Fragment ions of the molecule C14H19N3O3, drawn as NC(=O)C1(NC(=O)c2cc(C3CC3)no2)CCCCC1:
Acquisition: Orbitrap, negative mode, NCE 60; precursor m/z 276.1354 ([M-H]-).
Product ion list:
41.003, 0.438 | 41.998, 1.000 | 167.082, 0.141
